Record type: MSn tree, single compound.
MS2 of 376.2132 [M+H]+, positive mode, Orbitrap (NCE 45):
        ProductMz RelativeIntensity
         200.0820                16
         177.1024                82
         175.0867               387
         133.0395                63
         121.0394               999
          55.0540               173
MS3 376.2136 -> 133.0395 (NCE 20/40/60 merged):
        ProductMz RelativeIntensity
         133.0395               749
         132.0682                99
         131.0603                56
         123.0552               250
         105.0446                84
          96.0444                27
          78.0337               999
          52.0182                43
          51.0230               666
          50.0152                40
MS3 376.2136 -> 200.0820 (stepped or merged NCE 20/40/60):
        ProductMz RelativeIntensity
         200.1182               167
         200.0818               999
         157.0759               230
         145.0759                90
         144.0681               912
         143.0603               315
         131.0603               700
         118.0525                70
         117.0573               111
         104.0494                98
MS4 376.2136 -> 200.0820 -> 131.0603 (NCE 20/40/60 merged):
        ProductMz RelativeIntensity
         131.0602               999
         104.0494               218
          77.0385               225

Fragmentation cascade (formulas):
C22H26N5O+ -(C15H21N3)-> C7H5N2O+
C22H26N5O+ -(C11H16N2)-> C11H10N3O+ -(C3H3NO)-> C8H7N2+
Formula: C22H25N5O
Smiles: [nH]1cc(C2CCN(C(=O)c3ccc(NCC4CC4)nc3)CC2)c2cccnc12
